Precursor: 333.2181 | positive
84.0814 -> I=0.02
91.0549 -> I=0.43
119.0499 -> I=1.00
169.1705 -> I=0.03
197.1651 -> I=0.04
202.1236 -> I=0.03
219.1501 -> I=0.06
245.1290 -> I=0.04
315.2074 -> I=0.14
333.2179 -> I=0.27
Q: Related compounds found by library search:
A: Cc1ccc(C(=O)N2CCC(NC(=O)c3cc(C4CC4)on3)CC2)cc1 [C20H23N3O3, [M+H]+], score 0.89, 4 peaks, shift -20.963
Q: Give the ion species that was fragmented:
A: [M+H]+
Q: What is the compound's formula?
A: C19H28N2O3
Q: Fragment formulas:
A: 315.2074 C19H27N2O2+; 245.1290 C14H17N2O2+; 219.1501 C13H19N2O+; 202.1236 C13H16NO+; 197.1651 C11H21N2O+; 119.0499 C8H7O+; 91.0549 C7H7+
Q: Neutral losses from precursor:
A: H2O (water) to 315.2074
Q: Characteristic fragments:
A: 84.0814 = tetrahydropyridinium (piperidine type)
Q: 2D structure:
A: CCCC(C)(O)C(=O)NC1CCN(C(=O)c2ccc(C)cc2)CC1
Q: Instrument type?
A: Bruker timsTOF Pro 2
Q: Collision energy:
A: 20/40/60 eV combined
Q: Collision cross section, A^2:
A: 184.4
